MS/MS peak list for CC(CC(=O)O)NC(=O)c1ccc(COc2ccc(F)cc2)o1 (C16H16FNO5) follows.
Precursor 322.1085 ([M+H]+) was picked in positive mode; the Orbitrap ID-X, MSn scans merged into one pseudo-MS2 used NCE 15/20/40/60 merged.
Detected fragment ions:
322.1082 (23, C16H17FNO5+), 304.0979 (53, C16H15FNO4+), 262.0872 (72, C14H13FNO3+), 236.0717 (18, C12H11FNO3+), 219.0452 (100, C12H8FO3+), 149.0396 (22), 135.0603 (19), 115.0541 (32)
